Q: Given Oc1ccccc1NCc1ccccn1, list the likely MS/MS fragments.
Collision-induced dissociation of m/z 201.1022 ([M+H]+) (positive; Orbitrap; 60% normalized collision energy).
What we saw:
{65.0383=12 66.0461=3 80.0491=15 81.0570=3 92.0491=7 93.0569=56 94.0648=4 108.0441=3 109.0518=100 110.0597=14}
